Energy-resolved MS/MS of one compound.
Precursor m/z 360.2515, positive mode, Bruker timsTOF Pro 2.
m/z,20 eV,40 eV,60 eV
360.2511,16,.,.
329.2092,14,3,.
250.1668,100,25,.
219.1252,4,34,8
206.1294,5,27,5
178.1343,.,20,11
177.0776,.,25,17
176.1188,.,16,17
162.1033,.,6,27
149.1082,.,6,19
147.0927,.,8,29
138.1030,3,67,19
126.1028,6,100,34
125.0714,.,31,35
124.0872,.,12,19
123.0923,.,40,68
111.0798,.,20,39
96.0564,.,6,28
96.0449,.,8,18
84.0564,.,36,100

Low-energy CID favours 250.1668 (C12H20N5O+), whereas high-energy CID favours 84.0564 (C3H6N3+).
1. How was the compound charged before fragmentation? [M+H]+
2. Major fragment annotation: 329.2092 C17H25N6O+; 250.1668 C12H20N5O+; 219.1252 C11H15N4O+; 206.1294 C11H16N3O+; 178.1343 C10H16N3+; 177.0776 C8H9N4O+; 176.1188 C10H14N3+; 162.1033 C9H12N3+
3. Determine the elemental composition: C18H29N7O
4. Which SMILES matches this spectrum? CCCn1c(C)nnc1CNC1CC(=O)N(C)C1c1c(C)nn(C)c1C
